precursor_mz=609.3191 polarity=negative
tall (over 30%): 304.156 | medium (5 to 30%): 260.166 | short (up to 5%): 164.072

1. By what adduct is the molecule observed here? [2M-H]-
2. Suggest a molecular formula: C17H23NO4
3. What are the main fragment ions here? 304.156 C17H22NO4-; 260.166 C16H22NO2-; 164.072 C9H10NO2-
4. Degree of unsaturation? 7
5. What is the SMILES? CC1CCCCC1OCC(=O)NCc1cccc(C(=O)O)c1
6. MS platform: Bruker timsTOF Pro 2
7. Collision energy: 40 eV
8. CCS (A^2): 241.9
